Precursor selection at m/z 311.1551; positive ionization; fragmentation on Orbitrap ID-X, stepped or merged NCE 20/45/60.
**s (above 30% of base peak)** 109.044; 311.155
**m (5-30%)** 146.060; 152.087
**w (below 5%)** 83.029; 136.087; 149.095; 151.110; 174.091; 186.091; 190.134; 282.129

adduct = [M+H]+
neutral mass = 310.1481
formula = C19H19FN2O
smiles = Fc1ccccc1CN1CCCC(c2nc3ccccc3o2)C1
